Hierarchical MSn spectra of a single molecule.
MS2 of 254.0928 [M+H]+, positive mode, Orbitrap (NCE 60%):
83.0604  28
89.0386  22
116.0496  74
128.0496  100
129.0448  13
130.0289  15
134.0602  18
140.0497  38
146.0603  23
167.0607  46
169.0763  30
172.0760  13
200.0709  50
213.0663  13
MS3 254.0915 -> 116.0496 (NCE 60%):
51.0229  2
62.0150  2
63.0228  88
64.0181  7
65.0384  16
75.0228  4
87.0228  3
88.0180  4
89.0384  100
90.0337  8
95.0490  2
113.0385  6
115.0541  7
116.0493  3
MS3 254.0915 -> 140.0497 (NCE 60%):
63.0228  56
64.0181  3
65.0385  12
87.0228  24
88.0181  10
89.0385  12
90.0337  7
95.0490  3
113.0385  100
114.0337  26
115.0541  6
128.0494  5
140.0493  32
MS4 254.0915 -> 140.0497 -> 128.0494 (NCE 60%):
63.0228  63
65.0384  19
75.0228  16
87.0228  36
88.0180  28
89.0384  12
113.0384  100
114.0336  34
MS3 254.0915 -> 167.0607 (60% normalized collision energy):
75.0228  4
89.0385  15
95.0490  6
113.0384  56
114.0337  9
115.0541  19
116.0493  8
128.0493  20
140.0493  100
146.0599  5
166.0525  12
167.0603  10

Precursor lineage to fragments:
C14H12N3O2+ -(C4H6N2O2)-> C10H6N+ -(C)-> C9H6N+
formula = C14H11N3O2
smiles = Cc1nccn1-c1cc(C(=O)O)c2ccccc2n1
